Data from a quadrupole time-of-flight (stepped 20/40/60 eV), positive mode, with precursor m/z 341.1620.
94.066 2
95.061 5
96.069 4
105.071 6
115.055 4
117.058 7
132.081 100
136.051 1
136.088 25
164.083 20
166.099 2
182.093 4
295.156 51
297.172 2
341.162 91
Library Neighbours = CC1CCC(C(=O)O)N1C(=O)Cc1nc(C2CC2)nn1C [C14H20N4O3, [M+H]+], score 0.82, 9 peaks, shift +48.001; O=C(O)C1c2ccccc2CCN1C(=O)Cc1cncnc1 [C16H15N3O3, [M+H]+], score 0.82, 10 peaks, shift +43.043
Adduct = [M+H]+
Neutral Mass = 340.1535
Formula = C18H20N4O3
Fragments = 295.156 C17H19N4O+, 136.088 C7H10N3+, 132.081 C9H10N+
Neutral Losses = CH2O2 (formic acid (or H2O + CO)) to 295.156
Name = 2-[2-(3-cyclopropyl-1-methyl-1H-1,2,4-triazol-5-yl)acetyl]-1,2,3,4-tetrahydroisoquinoline-1-carboxylic acid
Smiles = C1(c2nc(CC(=O)N3CCc4ccccc4C3C(=O)O)n(C)n2)CC1
